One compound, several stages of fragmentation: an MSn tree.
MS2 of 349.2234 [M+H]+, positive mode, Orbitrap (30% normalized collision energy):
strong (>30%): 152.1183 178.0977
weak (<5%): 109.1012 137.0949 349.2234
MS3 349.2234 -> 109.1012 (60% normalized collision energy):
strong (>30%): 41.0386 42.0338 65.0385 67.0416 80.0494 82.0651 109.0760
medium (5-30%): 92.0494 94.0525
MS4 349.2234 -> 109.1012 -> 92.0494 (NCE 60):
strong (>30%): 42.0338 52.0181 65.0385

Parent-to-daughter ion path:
C18H29N4O3+ -(C10H16N4O3)-> C8H13+
Write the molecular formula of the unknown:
C18H28N4O3
Structure, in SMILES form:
Cc1ccc(NC(=O)NC(C)C2CC(C(=O)O)C2(C)C)c(N(C)C)n1
